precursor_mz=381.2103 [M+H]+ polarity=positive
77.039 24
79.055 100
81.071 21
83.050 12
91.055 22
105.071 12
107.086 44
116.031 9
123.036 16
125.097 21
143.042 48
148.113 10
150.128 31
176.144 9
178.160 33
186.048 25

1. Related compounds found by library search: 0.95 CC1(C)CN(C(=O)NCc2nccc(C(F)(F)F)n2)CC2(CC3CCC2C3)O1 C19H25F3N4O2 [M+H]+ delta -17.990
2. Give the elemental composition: C19H26F2N4O2
3. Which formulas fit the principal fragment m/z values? 186.048 C7H6F2N3O+, 143.042 C6H5F2N2+, 125.097 C8H13O+, 83.050 C5H7O+, 81.071 C6H9+
4. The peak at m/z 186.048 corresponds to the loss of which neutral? C12H21NO
5. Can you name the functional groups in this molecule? urea, morpholine, pyrimidine
6. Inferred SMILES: CC1(C)CN(C(=O)NCc2nccc(C(F)F)n2)CC2(CC3CCC2C3)O1
7. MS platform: Bruker timsTOF Pro 2
8. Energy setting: 60 eV
9. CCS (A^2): 192.0
